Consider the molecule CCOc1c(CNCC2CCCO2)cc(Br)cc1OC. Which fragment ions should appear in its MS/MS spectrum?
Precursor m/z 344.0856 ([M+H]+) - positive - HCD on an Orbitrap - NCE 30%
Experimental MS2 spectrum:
# m/z | Intensität | Zuordnung
243.002 | 100 | C10H12BrO2+
136.052 | 80 | 
214.970 | 29 | C8H8BrO2+
213.963 | 23 | C8H7BrO2+
164.083 | 20 | C10H12O2+
108.057 | 19 | 
227.978 | 11 | C9H9BrO2+
134.073 | 11 | C9H10O+
212.991 | 7 | C9H10BrO+
186.975 | 6 | C7H8BrO+
212.955 | 5 | C8H6BrO2+
135.044 | 2 | 
